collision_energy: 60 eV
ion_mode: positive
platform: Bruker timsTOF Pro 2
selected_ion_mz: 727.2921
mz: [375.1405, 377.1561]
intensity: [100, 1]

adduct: [2M+Na]+
neutral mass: 352.1511
formula: C17H19F3N4O
fragments: 375.1405 C17H19F3N4NaO+
